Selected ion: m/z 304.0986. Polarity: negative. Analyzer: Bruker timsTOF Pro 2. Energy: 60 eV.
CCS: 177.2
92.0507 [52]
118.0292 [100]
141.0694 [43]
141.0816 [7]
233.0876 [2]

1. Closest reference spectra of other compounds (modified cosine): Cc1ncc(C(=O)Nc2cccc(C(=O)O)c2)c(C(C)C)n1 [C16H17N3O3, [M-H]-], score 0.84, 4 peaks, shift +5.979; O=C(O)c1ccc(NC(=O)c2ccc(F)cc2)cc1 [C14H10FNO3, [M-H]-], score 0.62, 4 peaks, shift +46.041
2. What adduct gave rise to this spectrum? [M-H]-
3. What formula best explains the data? C19H15NO3
4. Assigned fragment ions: 141.0694 C11H9-; 118.0292 C7H4NO-; 92.0507 C6H6N-
5. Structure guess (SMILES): O=C(Cc1cccc2ccccc12)Nc1ccc(C(=O)O)cc1
